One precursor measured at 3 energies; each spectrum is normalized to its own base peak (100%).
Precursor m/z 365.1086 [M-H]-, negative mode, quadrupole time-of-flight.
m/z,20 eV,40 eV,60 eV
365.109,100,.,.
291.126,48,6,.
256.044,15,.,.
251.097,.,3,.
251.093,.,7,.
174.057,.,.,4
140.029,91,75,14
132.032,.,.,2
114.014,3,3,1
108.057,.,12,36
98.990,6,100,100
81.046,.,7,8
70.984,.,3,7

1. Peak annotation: 256.044 C14H10NO2S-, 140.029 C5H6N3S-, 108.057 C5H6N3-
2. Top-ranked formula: C19H18N4O2S
3. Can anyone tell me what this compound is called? 2-[(4-cyclopropyl-4H-1,2,4-triazol-3-yl)sulfanyl]-N-(4-phenoxyphenyl)acetamide
4. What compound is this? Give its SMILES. O=C(CSc1nncn1C1CC1)Nc1ccc(Oc2ccccc2)cc1
